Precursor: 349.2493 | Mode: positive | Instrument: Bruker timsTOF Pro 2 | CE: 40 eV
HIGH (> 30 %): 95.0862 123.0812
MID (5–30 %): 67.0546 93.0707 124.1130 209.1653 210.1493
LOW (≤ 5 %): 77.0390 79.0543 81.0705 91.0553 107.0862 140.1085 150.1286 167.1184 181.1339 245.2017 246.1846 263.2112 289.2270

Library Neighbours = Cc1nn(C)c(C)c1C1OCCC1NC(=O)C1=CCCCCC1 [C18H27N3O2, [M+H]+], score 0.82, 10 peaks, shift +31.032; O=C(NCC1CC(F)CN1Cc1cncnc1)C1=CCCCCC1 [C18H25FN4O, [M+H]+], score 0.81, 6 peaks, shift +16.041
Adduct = [M+H]+
Candidate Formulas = C20H32N2O3 (+2.1 ppm), C15H33ClN6O (+4.6 ppm), C14H33N6O2P (+5.1 ppm); 17 CHNOPSFCl formulas within 10 ppm
Formula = C20H32N2O3
Precursor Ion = C20H33N2O3+
Groups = amide, methoxy, pyrrolidine
Smiles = O(C)C(C)C(=O)N1CC2(CCC2)CC1CNC(=O)C12CCCCC1C2
Name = N-({6-[(2R)-2-methoxypropanoyl]-6-azaspiro[3.4]octan-7-yl}methyl)bicyclo[4.1.0]heptane-1-carboxamide
